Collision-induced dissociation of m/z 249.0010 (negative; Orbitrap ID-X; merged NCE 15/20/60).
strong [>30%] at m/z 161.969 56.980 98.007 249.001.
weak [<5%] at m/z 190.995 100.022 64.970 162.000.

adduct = [M-H]-
candidate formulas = C7H10N2O4S2 (+0.3 ppm), C7H7F5O2S (-1.7 ppm), C10H6F4OS (+2.9 ppm); 17 CHNOPSFCl formulas within 5 ppm
formula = C7H10N2O4S2
fragments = 161.969 C4H4NO2S2-, 98.007 C4H4NS-
smiles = Cc1ncc(S(=O)(=O)N(C)CC(=O)O)s1
